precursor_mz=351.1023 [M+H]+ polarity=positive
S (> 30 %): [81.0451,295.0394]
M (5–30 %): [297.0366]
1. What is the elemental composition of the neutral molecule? C16H16ClFN4O2
2. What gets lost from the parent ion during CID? C4H8 (butene) to 295.0394
3. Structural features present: benzene ring; pyrazole; aryl fluoride; aryl chloride
4. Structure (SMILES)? c1(F)ccc(-c2noc(=O)n2Cc2cnn(C(C)(C)C)c2)cc1Cl
5. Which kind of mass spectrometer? Bruker timsTOF Pro 2
6. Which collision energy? 20 eV
7. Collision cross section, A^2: 184.9
